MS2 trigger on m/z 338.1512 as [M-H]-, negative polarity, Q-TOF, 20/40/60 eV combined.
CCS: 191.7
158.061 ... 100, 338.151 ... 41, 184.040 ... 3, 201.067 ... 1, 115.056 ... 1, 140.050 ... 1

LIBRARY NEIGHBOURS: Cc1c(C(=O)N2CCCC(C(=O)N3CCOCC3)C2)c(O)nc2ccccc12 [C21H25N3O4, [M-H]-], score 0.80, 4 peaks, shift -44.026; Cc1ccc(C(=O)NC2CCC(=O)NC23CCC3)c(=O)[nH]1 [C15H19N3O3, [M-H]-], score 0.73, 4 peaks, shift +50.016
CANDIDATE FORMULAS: C10H23FN7O3P (+0.2 ppm), C19H21N3O3 (+0.5 ppm), C9H19F2N9O3 (+1.7 ppm), C16H25ClF3NO (+2.4 ppm), C14H27F2N3S2 (-8.8 ppm); 45 CHNOPSFCl formulas within 10 ppm
FORMULA: C19H21N3O3
GROUPS: amide; lactam; benzene ring; pyridine
NAME: rac-N-[(3aR,7aS)-2-oxo-octahydro-1H-indol-3a-yl]-2-(1-oxo-1,2-dihydroisoquinolin-3-yl)acetamide
SMILES: c1(CC(=O)NC23CCCCC2NC(=O)C3)cc2ccccc2c(=O)[nH]1
